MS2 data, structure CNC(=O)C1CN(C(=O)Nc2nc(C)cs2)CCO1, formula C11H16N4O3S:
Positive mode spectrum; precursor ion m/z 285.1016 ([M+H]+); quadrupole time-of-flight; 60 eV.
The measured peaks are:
strong (above 30% of base peak): 86.0602 [C4H8NO+]	114.0012	141.0122 [C5H5N2OS+] | medium (5-30%): 70.0289 [C3H4NO+]	70.9945	73.0105	113.0165 [C4H5N2S+] | weak (below 5%): 69.0086 [C2HN2O+]	69.0447 [C3H5N2+]	86.0061 [C3H4NS+]	97.0399 [C4H5N2O+]	116.0710 [C5H10NO2+]
CCS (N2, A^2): 158.9
